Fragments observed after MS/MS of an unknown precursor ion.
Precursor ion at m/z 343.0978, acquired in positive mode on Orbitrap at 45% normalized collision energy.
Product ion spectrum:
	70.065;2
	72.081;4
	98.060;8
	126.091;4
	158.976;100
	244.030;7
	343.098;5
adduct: [M+H]+
formula: C16H20Cl2N2O2
smiles: O=C(C1CN(Cc2ccc(Cl)cc2Cl)CCO1)N1CCCC1
